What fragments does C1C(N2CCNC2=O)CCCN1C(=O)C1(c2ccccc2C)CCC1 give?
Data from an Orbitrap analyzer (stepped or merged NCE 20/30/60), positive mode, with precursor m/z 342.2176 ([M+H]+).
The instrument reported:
(342.2175 29)
(227.1183 2)
(213.1024 3)
(170.1288 43)
(152.1180 4)
(145.1011 100)
(143.0860 4)
(130.0779 7)
(117.0699 81)
(115.0544 10)
(105.0699 11)
(91.0542 6)
(84.0807 20)
